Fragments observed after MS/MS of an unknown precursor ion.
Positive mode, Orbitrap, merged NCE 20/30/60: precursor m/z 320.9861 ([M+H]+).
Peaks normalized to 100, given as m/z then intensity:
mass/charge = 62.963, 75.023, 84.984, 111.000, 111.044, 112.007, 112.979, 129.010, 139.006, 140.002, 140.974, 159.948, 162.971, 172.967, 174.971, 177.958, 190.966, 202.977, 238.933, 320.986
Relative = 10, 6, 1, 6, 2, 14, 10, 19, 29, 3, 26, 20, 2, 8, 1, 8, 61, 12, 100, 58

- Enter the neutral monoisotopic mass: 319.9789
- Write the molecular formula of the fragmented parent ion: C11H11Cl2N2O3S+
- Annotate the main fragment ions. 238.933 C7H5Cl2O3S+, 159.948 C6H2Cl2O+, 112.007 C6H5Cl+, 111.000 C6H4Cl+
- Fragment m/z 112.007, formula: C6H5Cl+
- What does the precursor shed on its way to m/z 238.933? C4H6N2
- Provide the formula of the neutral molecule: C11H10Cl2N2O3S
- Sum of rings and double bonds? 7
- Moieties: methoxy; benzene ring; imidazole; aryl chloride
- Compound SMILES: COc1c(S(=O)(=O)n2cnc(C)c2)ccc(Cl)c1Cl
